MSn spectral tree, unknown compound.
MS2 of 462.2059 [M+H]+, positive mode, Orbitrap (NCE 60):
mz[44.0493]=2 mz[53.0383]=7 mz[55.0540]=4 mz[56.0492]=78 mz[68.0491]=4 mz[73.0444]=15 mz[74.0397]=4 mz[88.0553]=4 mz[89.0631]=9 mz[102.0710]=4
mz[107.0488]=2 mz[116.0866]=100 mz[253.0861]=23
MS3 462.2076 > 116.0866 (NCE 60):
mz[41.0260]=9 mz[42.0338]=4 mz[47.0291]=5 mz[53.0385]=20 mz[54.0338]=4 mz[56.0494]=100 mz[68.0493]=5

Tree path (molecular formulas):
C28H29FNO4+ -(C22H18O4)-> C6H11FN+
1. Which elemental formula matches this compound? C28H28FNO4
2. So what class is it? Hydroxyflavonoids
3. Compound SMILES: CC1=C(c2cccc(O)c2)C(c2ccc(OCCN3CC(CF)C3)cc2)Oc2ccc(O)cc21
